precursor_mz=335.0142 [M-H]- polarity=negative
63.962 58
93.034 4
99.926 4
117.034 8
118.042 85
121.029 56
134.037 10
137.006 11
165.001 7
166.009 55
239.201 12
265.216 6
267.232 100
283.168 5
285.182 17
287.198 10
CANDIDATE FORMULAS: C8H8F4N2O8 (-0.6 ppm), C10H8N8O2S2 (+0.9 ppm), C15H13O5PS (-1.9 ppm), C16H13ClO4S (-2.5 ppm); 60 CHNOPSFCl formulas within 5 ppm
FORMULA: C16H13ClO4S
PRECURSOR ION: C16H12ClO4S-
FRAGMENTS: 166.009 C8H6O2S-, 165.001 C8H5O2S-, 137.006 C7H5OS-, 121.029 C7H5O2-, 118.042 C8H6O-, 117.034 C8H5O-, 93.034 C6H5O-, 63.962 O2S-
INSTRUMENT: Orbitrap ID-X
COLLISION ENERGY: NCE 60%
